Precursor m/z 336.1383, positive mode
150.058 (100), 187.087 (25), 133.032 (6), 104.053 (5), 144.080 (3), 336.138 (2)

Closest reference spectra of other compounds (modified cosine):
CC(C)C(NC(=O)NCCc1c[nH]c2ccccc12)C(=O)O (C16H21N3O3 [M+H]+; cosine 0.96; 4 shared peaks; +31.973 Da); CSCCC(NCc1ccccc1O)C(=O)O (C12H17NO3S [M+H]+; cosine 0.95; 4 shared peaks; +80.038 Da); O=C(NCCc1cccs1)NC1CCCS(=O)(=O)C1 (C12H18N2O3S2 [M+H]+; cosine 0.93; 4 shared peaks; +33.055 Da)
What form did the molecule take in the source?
[M+H]+
Neutral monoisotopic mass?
335.1304
Possible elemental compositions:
C12H24ClF2NO5 (-0.2 ppm), C11H24F3N3OS2 (-0.8 ppm), C16H21N3O3S (+2.0 ppm), C15H26ClNO3S (-3.5 ppm), C19H17F4N (+3.9 ppm); 28 CHNOPSFCl formulas within 5 ppm
Chemical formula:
C16H21N3O3S
Can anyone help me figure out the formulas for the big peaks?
187.087 C11H11N2O+, 150.058 C5H12NO2S+, 133.032 C5H9O2S+, 104.053 C4H10NS+
What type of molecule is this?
Organic acids and derivatives / Carboxylic acids and derivatives
Identify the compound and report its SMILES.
CSCCC(NC(=O)NCCc1c[nH]c2ccccc12)C(=O)O
Instrument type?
Orbitrap ID-X
CE:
NCE 15%
